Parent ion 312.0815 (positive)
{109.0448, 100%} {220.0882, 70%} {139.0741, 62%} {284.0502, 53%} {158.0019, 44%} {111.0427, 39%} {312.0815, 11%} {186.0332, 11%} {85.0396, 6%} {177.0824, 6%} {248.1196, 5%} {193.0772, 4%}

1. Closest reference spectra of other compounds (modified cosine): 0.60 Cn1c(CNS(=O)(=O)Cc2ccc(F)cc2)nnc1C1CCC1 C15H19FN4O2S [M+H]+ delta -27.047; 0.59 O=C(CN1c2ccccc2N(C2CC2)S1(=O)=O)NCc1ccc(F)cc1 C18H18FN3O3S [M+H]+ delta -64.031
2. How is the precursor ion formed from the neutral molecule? [M+H]+
3. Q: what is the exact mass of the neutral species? 311.0740
4. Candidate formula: C13H14FN3O3S
5. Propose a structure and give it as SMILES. CCOc1ncc(NS(=O)(=O)Cc2ccccc2F)cn1
6. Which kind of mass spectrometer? Orbitrap ID-X
7. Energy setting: 30% (normalized)
